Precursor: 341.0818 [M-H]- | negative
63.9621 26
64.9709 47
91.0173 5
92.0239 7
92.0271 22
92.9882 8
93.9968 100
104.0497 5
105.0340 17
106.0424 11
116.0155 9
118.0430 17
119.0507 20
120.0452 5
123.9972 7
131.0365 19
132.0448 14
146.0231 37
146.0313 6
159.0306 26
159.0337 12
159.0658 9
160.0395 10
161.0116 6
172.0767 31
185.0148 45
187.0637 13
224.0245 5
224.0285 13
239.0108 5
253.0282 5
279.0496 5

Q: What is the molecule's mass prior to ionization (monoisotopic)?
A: 342.0886
Q: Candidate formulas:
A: C10H15ClN10S (+0.1 ppm), C14H18N2O6S (+1.5 ppm), C12H12F6N4O (-7.2 ppm), C14H15FN2O7 (+8.0 ppm); 104 CHNOPSFCl formulas within 10 ppm
Q: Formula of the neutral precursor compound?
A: C14H18N2O6S
Q: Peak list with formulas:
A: 172.0767 C11H10NO-, 119.0507 C8H7O-, 118.0430 C8H6O-, 106.0424 C7H6O-, 105.0340 C7H5O-, 93.9968 CH4NO2S-, 64.9709 HO2S-, 63.9621 O2S-
Q: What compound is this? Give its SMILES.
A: C1CC1N(CC(=O)O)C(=O)c1ccc(OC)c(S(=O)(=O)NC)c1
Q: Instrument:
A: Bruker timsTOF Pro 2
Q: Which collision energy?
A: 60 eV
Q: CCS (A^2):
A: 172.3
